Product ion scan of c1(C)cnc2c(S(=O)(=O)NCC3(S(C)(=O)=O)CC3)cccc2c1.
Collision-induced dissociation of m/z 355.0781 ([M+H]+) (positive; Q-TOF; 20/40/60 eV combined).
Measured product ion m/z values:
m/z 81.001(4) <CH5O2S+>, 115.055(32), 116.054(5), 133.032(6) <C5H9O2S+>, 142.066(46) <C10H8N+>, 206.028(15) <C10H8NO2S+>, 355.080(100) <C15H19N2O4S2+>.
